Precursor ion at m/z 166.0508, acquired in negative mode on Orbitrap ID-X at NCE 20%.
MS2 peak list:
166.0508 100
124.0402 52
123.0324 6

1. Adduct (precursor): [M-H]-
2. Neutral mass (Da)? 167.0582
3. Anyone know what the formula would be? C8H9NO3
4. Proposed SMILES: CC(=O)Nc1ccc(O)c(O)c1
5. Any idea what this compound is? 3-Hydroxyacetaminophen
